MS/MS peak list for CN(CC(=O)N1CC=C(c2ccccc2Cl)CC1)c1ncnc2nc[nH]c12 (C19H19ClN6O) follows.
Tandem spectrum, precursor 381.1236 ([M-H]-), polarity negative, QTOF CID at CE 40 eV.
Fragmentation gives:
117.020	49
118.028	200
133.051	53
145.039	130
148.063	120
160.063	999
173.034	601
188.058	367
CCS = 201.0
